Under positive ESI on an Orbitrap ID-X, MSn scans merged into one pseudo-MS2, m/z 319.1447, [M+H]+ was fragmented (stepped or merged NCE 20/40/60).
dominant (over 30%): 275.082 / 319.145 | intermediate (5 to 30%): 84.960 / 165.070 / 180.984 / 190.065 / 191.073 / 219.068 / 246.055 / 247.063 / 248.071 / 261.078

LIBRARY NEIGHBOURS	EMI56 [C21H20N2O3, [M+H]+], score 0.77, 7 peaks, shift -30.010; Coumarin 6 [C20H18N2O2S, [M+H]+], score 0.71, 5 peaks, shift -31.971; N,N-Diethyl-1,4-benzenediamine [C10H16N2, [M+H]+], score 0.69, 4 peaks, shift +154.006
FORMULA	C20H18N2O2
GROUPS	aniline nitrogen, benzene ring
SMILES	CCN(CC)c1ccc2nc3c4ccccc4c(=O)cc-3oc2c1
NAME	Nile red
